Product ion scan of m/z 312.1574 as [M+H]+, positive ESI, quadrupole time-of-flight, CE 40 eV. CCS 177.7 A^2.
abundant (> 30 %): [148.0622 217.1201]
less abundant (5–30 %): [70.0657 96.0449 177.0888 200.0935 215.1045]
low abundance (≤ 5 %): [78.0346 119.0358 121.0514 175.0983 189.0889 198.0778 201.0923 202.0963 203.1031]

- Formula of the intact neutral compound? C15H17N7O
- Present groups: aniline nitrogen; pyridine; pyrrolidine; pyrazole; pyrimidine
- Structural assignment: Cn1ncc2c(N)nc(N3CCC(Oc4cccnc4)C3)nc21
